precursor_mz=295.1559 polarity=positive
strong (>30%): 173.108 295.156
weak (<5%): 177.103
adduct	[M+H]+
formula	C17H18N4O
name	N-[(1S)-1-(1H-1,3-benzodiazol-2-yl)-2-methylpropyl]pyridine-2-carboxamide
smiles	CC(C)C(NC(=O)c1ccccn1)c1nc2ccccc2[nH]1
instrument	Bruker timsTOF Pro 2
collision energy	20 eV
ccs	170.7
